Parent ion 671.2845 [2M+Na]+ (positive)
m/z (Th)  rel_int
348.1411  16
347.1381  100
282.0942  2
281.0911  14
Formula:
C19H20N2O3
Does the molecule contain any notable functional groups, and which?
amide, lactam, benzene ring, pyrrolidine
Suggested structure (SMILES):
c1ccc2c(c1)OC(CC(=O)N1CC3C4C=CC(C4)C3C1)C(=O)N2
Instrument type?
Bruker timsTOF Pro 2
CE:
40 eV
CCS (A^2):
261.1
